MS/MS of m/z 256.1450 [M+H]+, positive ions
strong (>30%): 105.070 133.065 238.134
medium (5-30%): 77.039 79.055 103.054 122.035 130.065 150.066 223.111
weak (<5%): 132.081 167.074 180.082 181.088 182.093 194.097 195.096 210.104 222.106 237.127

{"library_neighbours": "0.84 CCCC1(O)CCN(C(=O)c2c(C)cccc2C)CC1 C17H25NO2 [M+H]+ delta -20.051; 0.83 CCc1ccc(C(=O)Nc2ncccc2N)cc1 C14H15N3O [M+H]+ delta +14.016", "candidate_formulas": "C15H17N3O (+2.2 ppm), C14H22ClNO (-5.0 ppm), C9H19F2N3O3 (-6.8 ppm), C10H17F4N3 (+7.3 ppm), C8H14FN9 (+8.2 ppm); 11 CHNOPSFCl formulas within 10 ppm", "formula": "C15H17N3O", "fragments": "238.134 C15H16N3+; 223.111 C14H13N3+; 150.066 C7H8N3O+; 133.065 C9H9O+; 130.065 C9H8N+; 105.070 C8H9+; 103.054 C8H7+; 77.039 C6H5+", "smiles": "c1(C)ccc(C)cc1C(=O)Nc1cc2n(n1)CCC2", "instrument": "Bruker timsTOF Pro 2", "collision_energy": "40 eV", "ccs": "165.2"}
